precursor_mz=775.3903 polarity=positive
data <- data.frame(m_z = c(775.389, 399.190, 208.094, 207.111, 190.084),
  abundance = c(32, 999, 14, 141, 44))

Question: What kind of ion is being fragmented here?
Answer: [2M+Na]+
Question: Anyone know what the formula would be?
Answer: C20H28N2O5
Question: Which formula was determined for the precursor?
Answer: C40H56N4NaO10+
Question: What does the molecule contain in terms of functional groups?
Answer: carboxylic acid; amide; lactam; methoxy; benzene ring
Question: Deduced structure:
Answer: COc1cccc(C(C)(CC(=O)O)NC(=O)CN2CCCCCCC2=O)c1
Question: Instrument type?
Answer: Bruker timsTOF Pro 2
Question: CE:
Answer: stepped 20/40/60 eV
Question: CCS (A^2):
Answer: 274.4
